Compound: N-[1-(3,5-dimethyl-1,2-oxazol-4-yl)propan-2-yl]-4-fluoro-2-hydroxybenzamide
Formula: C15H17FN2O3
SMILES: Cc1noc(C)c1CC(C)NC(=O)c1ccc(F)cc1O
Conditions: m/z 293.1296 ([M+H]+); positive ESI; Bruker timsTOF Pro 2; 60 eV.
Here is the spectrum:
#mz	Relative intensity	assignment
139.0196	100	C7H4FO2+
112.0759	3	C6H10NO+
111.0245	47	C6H4FO+
107.0610	5
97.0765	3
96.0810	24	C6H10N+
95.0727	6	C6H9N+
94.0654	16	C6H8N+
83.0292	95	C5H4F+
82.0648	8	C5H8N+
81.0573	23	C5H7N+
80.0496	33	C5H6N+
79.0542	4	C6H7+
77.0386	8	C6H5+
68.0496	6	C4H6N+
65.0388	3	C5H5+
Ion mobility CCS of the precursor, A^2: 165.8
